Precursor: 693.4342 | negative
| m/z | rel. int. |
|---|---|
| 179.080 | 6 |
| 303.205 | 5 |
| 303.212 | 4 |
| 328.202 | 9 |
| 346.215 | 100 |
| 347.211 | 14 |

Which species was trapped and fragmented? [2M-H]-. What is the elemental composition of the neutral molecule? C19H29N3O3. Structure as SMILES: CC(C)c1cc(C(=O)N2CCCC(CC(C)(C)C(N)=O)C2)cc(O)n1. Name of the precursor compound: 3-{1-[2-hydroxy-6-(propan-2-yl)pyridine-4-carbonyl]piperidin-3-yl}-2,2-dimethylpropanamide. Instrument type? Bruker timsTOF Pro 2. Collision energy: 60 eV. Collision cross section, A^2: 266.3.
